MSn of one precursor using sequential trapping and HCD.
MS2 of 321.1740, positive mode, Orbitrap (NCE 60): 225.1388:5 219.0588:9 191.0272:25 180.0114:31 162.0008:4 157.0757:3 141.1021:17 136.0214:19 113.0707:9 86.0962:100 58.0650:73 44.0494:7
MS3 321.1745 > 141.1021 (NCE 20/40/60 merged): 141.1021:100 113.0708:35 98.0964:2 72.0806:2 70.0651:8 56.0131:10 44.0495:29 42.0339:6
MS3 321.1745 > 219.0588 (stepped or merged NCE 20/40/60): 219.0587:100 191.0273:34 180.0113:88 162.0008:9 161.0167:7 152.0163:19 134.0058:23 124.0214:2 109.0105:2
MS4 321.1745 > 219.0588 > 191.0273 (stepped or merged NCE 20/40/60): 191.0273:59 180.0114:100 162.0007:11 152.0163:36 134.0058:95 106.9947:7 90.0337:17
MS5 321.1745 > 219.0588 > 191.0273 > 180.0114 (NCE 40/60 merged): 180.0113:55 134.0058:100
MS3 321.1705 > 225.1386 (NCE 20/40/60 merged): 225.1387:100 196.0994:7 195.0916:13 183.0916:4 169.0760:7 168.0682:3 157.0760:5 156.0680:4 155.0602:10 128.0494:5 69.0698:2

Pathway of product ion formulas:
C16H25N4OS+ -(C9H12N2S)-> C7H13N2O+
C16H25N4OS+ -(C5H14N2)-> C11H11N2OS+ -(C2H4)-> C9H7N2OS+
Question: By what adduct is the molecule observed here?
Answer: [M+H]+
Question: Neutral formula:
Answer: C16H24N4OS
Question: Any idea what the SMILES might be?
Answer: CN(C)CCCNCCCNC(=O)c1nc2ccccc2s1
Question: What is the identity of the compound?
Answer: N-(3-{[3-(dimethylamino)propyl]amino}propyl)-1,3-benzothiazole-2-carboxamide
